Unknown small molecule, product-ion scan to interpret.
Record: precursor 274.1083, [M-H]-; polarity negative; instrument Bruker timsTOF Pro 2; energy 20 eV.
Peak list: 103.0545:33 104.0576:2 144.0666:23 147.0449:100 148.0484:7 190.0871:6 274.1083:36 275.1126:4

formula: C15H17NO4
smiles: O=C(O)CC1CN(C(=O)C2Cc3ccccc32)CCO1
name: 2-(4-{bicyclo[4.2.0]octa-1,3,5-triene-7-carbonyl}morpholin-2-yl)acetic acid
